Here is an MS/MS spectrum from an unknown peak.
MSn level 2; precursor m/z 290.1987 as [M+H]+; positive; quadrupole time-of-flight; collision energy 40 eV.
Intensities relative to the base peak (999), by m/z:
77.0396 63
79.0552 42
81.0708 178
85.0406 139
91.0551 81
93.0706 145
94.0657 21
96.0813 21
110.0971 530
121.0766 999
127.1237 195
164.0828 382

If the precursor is [M+H]+, then M = 290.1987 - 1.0073 = 289.1914 Da.
At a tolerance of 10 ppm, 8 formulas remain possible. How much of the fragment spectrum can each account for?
C12H24FN5O2 +0.1 ppm, 33%
C13H28N3O2P -1.7 ppm, 39%
C15H23N5O +4.0 ppm, 85%
Best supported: C15H23N5O, mass error +4.0 ppm, RDBE 7.
Annotated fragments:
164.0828 C8H10N3O+, loss of C7H14N2
127.1237 C7H15N2+, loss of C8H9N3O
121.0766 C7H9N2+, loss of C8H15N3O
110.0971 C7H12N+, loss of C8H12N4O
93.0706 C7H9+, loss of C8H15N5O
91.0551 C7H7+, loss of C8H17N5O
85.0406 C3H5N2O+, loss of C12H19N3
81.0708 C6H9+, loss of C9H15N5O
77.0396 C6H5+, loss of C9H19N5O
Which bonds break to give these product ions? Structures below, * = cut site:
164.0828 *C(=O)NCCc1cnc(C)cn1
127.1237 *N1CC(N)C2(CCC2)C1
121.0766 *CCc1cnc(C)cn1
Pretty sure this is Cc1cnc(CCNC(=O)N2CC(N)C3(CCC3)C2)cn1 - formula checks out as C15H23N5O.
Isomeric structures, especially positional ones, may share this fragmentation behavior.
